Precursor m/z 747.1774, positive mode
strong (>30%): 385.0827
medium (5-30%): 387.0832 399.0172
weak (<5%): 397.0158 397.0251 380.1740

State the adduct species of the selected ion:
[2M+Na]+
Formula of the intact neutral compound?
C17H18N2O5S
Note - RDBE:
10
Which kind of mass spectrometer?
Bruker timsTOF Pro 2
Collision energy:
stepped 20/40/60 eV
Collision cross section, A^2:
257.6
